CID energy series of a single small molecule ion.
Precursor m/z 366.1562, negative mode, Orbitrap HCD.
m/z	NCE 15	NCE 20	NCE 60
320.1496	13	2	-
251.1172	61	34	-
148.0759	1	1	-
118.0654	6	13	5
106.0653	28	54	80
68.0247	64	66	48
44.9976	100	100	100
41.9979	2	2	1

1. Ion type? [M+HCOO]-
2. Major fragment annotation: 320.1496 C18H18N5O-, 251.1172 C16H15N2O-, 118.0654 C8H8N-, 68.0247 C2H2N3-
3. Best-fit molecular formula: C18H19N5O
4. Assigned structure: Cc1cccc(NC(=O)NC(Cn2nccn2)c2ccccc2)c1
